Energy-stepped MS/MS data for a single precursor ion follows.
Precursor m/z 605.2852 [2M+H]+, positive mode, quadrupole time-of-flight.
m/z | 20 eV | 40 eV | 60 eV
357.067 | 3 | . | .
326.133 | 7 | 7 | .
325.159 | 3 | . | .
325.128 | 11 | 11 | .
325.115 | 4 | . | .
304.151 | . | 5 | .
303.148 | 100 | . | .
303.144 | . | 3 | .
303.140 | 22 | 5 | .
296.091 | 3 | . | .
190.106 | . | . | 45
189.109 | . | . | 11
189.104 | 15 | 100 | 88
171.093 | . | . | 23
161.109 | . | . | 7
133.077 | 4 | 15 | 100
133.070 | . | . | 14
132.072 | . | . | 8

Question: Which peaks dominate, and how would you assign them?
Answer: 189.104 C11H13N2O+, 133.077 C8H9N2+
Question: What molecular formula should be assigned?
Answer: C15H18N4O3
Question: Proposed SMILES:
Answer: COCc1noc(CN2CC(C)C(=O)Nc3ccccc32)n1
